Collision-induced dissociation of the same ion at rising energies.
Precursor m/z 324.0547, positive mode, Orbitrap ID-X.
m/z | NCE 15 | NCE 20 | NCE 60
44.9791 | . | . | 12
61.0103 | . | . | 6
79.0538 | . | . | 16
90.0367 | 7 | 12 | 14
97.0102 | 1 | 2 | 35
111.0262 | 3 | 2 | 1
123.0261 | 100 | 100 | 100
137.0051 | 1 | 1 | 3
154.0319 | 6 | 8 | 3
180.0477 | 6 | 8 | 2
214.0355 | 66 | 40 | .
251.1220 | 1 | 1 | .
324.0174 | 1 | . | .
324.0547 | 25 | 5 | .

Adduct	[M+H]+
Fragments	214.0355 C9H12NOS2+; 123.0261 C7H7S+; 97.0102 C5H5S+; 90.0367 C3H8NS+; 44.9791 CHS+
Formula	C15H17NOS3
Smiles	O=C(Cc1cccs1)N1CCSC(c2cccs2)CC1
